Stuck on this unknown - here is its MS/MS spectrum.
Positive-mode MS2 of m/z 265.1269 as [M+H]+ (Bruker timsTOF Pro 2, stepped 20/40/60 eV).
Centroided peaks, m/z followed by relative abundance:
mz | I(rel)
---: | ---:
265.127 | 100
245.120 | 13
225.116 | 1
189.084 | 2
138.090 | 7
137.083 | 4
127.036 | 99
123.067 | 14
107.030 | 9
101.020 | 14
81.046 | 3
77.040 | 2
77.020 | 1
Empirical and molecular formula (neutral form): C13H14F2N4. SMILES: Cn1c(NCc2ccc(F)c(F)c2)nnc1C1CC1.
